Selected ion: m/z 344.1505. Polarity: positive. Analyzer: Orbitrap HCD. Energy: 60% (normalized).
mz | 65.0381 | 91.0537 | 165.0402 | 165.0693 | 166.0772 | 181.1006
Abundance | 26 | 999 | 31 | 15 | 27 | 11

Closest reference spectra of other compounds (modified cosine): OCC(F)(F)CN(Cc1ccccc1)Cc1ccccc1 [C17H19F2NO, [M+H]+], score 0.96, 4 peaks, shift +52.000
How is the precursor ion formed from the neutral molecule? [M+H]+
Which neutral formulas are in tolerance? C20H17N5O (-0.3 ppm), C12H27ClN3O4P (+1.3 ppm), C12H21N7O3S (+1.6 ppm), C10H23F2N7S2 (+2.3 ppm), C9H19F6N5O2 (-3.1 ppm); 25 CHNOPSFCl formulas within 5 ppm
MolecularFormula: C20H17N5O
Which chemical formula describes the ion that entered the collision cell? C20H18N5O+
Fragment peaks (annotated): 91.0537 C7H7+
Write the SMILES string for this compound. c1ccccc1CN(Cc1ccccc1)C(=O)c1nc2ncccn2n1
